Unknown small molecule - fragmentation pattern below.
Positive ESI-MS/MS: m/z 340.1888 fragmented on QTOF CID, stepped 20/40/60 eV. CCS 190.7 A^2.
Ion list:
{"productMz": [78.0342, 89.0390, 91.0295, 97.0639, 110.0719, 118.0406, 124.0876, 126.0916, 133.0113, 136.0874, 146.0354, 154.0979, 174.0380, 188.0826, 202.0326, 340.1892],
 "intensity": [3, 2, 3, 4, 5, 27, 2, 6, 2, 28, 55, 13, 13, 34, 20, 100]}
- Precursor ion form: [M+H]+
- Formula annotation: C17H21N7O
- Structure, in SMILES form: Cc1nnc2n1CC(NC(=O)c1cnc3c(cnn3C(C)C)c1)CC2
